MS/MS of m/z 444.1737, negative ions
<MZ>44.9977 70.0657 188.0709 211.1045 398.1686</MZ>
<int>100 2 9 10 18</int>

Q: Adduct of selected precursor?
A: [M+HCOO]-
Q: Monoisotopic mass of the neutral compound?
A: 399.1758
Q: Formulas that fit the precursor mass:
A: C14H27F2N5O4S (+0.8 ppm), C22H23F2N3O2 (-0.8 ppm), C17H24ClF2N7 (+1.3 ppm), C15H23F2N9S (-2.6 ppm); 49 CHNOPSFCl formulas within 5 ppm
Q: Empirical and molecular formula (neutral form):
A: C22H23F2N3O2
Q: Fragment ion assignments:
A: 398.1686 C22H22F2N3O2-, 211.1045 C11H13F2N2-, 188.0709 C11H10NO2-
Q: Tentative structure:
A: CN1CC(C(=O)N2CCCN(c3ccc(F)c(F)c3)CC2)c2ccccc2C1=O
Q: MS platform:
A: Orbitrap ID-X
Q: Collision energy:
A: NCE 20%
